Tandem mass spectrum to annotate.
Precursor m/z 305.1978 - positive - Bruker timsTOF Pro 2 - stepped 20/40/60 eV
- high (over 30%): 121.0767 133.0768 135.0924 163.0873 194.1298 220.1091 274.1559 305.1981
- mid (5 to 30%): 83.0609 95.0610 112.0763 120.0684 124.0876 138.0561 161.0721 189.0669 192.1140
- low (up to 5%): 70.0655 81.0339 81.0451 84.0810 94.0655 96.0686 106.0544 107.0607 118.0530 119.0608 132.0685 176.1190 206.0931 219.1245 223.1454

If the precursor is [M+H]+, then M = 305.1978 - 1.0073 = 304.1905 Da.
Candidates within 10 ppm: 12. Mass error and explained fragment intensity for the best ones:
C9H24N10S -0.3 ppm, 52%
C16H24N4O2 +2.0 ppm, 99%
C11H25ClN8 +4.8 ppm, 70%
C9H21FN10O +7.0 ppm, 57%
Top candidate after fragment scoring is C16H24N4O2 at +2.0 ppm with RDBE 7.
The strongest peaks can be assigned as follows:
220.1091 C11H14N3O2+, loss of C5H11N
194.1298 C10H16N3O+, loss of C6H9NO
163.0873 C9H11N2O+, loss of C7H14N2O
135.0924 C8H11N2+, loss of C8H14N2O2
121.0767 C7H9N2+, loss of C9H16N2O2
So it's CCC=CCNC(=O)C1CCC(=O)N(C)C1c1nccn1C, which fits C16H24N4O2.
